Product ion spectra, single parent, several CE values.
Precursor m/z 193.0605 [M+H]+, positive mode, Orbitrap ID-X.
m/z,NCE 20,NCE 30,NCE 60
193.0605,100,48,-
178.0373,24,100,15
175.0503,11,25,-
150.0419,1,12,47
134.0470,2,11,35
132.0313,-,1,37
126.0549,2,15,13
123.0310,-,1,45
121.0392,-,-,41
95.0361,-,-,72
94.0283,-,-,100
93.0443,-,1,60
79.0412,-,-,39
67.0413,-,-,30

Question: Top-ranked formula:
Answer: C9H8N2O3
Question: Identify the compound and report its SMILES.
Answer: COc1cccc2c(C(=O)O)cnn12
